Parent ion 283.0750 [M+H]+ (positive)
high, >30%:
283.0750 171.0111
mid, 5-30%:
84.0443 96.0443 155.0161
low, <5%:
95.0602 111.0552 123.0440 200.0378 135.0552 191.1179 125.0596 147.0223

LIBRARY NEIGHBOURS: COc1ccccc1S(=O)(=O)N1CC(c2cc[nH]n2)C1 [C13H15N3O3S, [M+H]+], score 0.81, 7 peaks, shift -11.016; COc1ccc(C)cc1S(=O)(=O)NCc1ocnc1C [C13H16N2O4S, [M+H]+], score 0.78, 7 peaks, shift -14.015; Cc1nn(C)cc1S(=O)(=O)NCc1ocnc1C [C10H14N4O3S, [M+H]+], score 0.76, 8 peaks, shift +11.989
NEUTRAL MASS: 282.0674
CANDIDATE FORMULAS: C12H11F5O2 (-0.7 ppm), C12H14N2O4S (+1.0 ppm), C15H11ClN4 (+1.8 ppm); 23 CHNOPSFCl formulas within 5 ppm
FORMULA: C12H14N2O4S
GROUPS: methoxy; sulfonamide; benzene ring
SMILES: COc1ccc(S(=O)(=O)NCc2ocnc2C)cc1
INSTRUMENT: Orbitrap ID-X
COLLISION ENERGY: 20% (normalized)
